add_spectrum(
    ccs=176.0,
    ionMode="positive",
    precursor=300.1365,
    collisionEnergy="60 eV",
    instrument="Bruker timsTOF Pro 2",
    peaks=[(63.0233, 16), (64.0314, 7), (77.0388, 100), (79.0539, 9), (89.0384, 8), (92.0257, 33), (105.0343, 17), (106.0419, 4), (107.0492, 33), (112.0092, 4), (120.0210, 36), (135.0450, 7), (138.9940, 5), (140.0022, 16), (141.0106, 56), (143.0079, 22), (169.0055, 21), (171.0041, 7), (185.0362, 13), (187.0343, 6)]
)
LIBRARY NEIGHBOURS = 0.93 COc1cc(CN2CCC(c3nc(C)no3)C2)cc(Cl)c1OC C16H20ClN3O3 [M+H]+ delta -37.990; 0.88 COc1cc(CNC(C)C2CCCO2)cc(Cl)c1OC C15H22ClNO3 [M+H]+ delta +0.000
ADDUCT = [M+H]+
NEUTRAL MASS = 299.1288
CANDIDATE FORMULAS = C15H22ClNO3 (+1.3 ppm), C11H23FNO5P (-1.9 ppm), C11H23F2N3S2 (-3.1 ppm), C16H17N3O3 (+7.5 ppm); 30 CHNOPSFCl formulas within 10 ppm
FORMULA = C15H22ClNO3
FRAGMENTS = 169.0055 C8H6ClO2+; 141.0106 C7H6ClO+; 107.0492 C7H7O+; 105.0343 C7H5O+; 77.0388 C6H5+
RDBE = 5
SMILES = COc1cc(CNC2CCC(O)CC2)cc(Cl)c1OC
